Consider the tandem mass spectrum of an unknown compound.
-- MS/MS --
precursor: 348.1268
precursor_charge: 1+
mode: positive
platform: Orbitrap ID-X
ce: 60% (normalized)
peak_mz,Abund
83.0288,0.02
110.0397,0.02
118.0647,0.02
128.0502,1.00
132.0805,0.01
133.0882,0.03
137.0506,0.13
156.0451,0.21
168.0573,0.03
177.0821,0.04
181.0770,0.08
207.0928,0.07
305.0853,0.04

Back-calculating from [M+H]+, 348.1268 - 1.0073 yields a neutral mass of 347.1195 Da.
Elemental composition C18H19ClFN3O (-1.6 ppm, RDBE 10), picked from 35 formulas within 5 ppm.
Breaking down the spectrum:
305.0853 C16H15ClFN2O+, loss of C2H5N
207.0928 C11H12FN2O+, loss of C7H8ClN
181.0770 C9H10FN2O+, loss of C9H10ClN
177.0821 C10H10FN2+, loss of C8H10ClNO
168.0573 C9H11ClN+, loss of C9H9FN2O
137.0506 C7H6FN2+, loss of C11H14ClNO
133.0882 C9H11N+, loss of C9H9ClFN2O
Substructures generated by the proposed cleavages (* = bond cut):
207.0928 *CCN(CC*)C(=O)c1cc(C)c(F)cn1
The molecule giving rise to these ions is Cc1cc(C(=O)N2CCN(c3cc(Cl)ccc3C)CC2)ncc1F (C18H19ClFN3O).
